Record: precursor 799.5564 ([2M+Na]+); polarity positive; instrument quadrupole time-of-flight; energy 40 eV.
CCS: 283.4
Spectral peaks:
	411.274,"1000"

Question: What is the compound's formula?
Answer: C22H36N4O2
Question: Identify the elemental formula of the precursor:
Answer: C44H72N8NaO4+
Question: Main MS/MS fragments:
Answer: 411.274 C22H36N4NaO2+
